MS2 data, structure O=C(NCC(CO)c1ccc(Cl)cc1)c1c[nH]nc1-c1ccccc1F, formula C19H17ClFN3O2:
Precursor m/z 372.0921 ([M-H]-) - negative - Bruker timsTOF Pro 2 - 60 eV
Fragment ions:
# tall (over 30%)
141.0462 [C9H5N2-], 161.0524 [C9H6FN2-], 184.0521 [C10H6N3O-]
# medium (5 to 30%)
112.0317, 114.0349 [C8H4N-], 133.0466, 140.0256, 156.0454 [C10H6NO-], 168.0334, 168.0562 [C10H6N3-], 196.0520 [C11H6N3O-], 202.0411
# short (up to 5%)
65.0148 [C3HN2-], 117.0456, 118.0293, 132.0358, 139.0293 [C9H3N2-], 140.0382, 157.0399
Ion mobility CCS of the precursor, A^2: 188.1
